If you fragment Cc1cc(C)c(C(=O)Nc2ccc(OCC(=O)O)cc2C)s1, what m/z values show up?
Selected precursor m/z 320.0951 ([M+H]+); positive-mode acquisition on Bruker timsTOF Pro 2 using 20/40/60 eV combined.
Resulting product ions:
195.084 14
204.102 10
289.077 100
